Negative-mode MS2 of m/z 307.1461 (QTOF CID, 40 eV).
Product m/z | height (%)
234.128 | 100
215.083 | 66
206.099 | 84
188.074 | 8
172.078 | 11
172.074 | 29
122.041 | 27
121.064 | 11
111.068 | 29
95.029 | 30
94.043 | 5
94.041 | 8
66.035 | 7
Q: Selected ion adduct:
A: [M-H]-
Q: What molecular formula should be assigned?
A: C16H21FN2O3
Q: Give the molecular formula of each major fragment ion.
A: 234.128 C14H17FNO-, 215.083 C12H11N2O2-, 206.099 C12H13FNO-, 122.041 C7H5FN-, 121.064 C8H9O-, 111.068 C6H9NO-, 95.029 C6H4F-, 94.041 C6H6O-
Q: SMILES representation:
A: CCC1CC(C(=O)NC(C(N)=O)c2ccc(F)cc2)CCO1
